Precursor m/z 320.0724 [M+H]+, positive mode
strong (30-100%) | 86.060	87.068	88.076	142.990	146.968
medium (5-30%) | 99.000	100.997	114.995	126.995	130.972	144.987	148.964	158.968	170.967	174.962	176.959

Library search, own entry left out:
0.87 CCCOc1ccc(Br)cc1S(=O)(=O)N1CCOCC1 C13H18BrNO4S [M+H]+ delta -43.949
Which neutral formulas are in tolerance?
C13H16Cl2FN3O (-1.0 ppm), C13H18ClNO4S (+1.9 ppm), C14H14ClN5S (-2.3 ppm), C11H20ClF2NOS2 (+2.6 ppm), C17H12F3NS (+2.7 ppm); 73 CHNOPSFCl formulas within 10 ppm
Write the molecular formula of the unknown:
C13H18ClNO4S
Name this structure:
4-(5-chloro-2-propoxybenzenesulfonyl)morpholine
Give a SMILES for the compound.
N1(S(=O)(=O)c2cc(Cl)ccc2OCCC)CCOCC1
Which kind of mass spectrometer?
Bruker timsTOF Pro 2
CE:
40 eV
Collision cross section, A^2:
164.1
